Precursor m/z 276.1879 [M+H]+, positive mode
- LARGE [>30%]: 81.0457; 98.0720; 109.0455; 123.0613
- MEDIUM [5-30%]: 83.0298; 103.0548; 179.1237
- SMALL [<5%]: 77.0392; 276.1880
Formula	C16H22FN3
Fragments	123.0613 C8H8F+; 109.0455 C7H6F+; 81.0457 C4H5N2+
Diagnostic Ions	109.0455 = fluorobenzyl
Smiles	CC(C)(C)CC(NCc1ncc[nH]1)c1ccc(F)cc1
Instrument	Bruker timsTOF Pro 2
Collision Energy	20/40/60 eV combined
Ccs	168.4
